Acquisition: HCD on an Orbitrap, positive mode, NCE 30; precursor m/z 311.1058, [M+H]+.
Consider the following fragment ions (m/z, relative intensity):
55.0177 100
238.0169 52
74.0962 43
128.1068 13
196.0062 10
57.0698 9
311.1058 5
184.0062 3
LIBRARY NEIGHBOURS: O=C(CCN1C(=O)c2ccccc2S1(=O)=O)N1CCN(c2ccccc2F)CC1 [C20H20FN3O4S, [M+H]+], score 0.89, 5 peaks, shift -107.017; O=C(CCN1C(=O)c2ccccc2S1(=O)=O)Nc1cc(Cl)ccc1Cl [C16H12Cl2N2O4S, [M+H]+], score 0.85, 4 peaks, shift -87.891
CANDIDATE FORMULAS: C13H20ClFO5 (+0.6 ppm), C14H18N2O4S (-0.7 ppm), C9H19ClN6O2S (+2.1 ppm), C7H15F5N6S (-4.5 ppm); 27 CHNOPSFCl formulas within 5 ppm
FORMULA: C14H18N2O4S
FRAGMENTS: 238.0169 C10H8NO4S+, 196.0062 C8H6NO3S+, 128.1068 C7H14NO+, 74.0962 C4H12N+, 55.0177 C3H3O+
SMILES: CC(C)CNC(=O)CCN1C(=O)c2ccccc2S1(=O)=O
